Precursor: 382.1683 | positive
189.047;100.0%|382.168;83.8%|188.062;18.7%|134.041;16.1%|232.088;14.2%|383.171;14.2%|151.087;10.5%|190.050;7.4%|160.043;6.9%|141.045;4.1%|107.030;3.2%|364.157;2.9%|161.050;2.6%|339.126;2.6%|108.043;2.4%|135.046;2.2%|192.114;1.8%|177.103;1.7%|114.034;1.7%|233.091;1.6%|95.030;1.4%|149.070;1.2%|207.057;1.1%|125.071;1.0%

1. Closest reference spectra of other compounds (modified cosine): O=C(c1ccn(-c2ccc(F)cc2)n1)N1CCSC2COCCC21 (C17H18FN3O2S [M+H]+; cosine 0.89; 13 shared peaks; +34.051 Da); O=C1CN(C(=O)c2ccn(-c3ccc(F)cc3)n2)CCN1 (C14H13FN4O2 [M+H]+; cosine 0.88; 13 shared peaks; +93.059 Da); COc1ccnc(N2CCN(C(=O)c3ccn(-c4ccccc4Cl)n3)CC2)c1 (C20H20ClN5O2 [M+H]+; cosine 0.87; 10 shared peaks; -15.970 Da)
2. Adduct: [M+H]+
3. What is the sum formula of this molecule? C20H20FN5O2
4. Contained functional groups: amide; methoxy; benzene ring; pyridine; piperazine; pyrazole; aryl fluoride
5. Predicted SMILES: COc1ccnc(N2CCN(C(=O)c3ccn(-c4cccc(F)c4)n3)CC2)c1
6. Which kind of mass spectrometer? Bruker timsTOF Pro 2
7. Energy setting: stepped 20/40/60 eV
8. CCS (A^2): 188.6
